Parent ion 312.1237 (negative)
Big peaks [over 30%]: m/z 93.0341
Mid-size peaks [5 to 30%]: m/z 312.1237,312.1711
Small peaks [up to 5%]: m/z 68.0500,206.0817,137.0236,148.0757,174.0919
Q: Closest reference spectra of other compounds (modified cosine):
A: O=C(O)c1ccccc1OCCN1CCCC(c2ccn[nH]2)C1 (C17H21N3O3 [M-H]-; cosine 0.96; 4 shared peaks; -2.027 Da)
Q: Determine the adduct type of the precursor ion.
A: [M-H]-
Q: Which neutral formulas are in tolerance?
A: C13H20ClN5O2 (+1.4 ppm), C18H19NO4 (-1.4 ppm), C11H16FN7O3 (+3.5 ppm); 19 CHNOPSFCl formulas within 5 ppm
Q: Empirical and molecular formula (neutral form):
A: C18H19NO4
Q: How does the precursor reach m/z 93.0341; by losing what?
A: C12H13NO3
Q: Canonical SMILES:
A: O=C(O)c1cccc(OCCN2CCOc3ccccc3C2)c1
Q: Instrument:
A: Orbitrap ID-X
Q: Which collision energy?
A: 30% (normalized)
